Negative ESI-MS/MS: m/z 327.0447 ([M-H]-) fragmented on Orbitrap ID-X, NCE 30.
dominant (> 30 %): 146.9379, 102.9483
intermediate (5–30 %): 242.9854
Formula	C16H12N2O4S
Groups	amide; benzene ring; furan; thiazole
Smiles	O=C(NCc1ccoc1)c1cnc(-c2ccc3c(c2)OCO3)s1
